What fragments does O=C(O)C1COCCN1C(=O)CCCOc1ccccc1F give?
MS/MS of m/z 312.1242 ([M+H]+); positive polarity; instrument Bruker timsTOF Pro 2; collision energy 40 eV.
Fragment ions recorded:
{86.0602, 100}; {200.0925, 99}; {130.0505, 41}; {132.0658, 41}
{125.0401, 30}; {139.0559, 16}; {97.0441, 5}; {181.0661, 5}
{154.0867, 5}; {163.0555, 5}; {113.0412, 4}; {153.0720, 3}
{111.0244, 3}; {112.0395, 3}; {69.0334, 3}; {95.0297, 2}
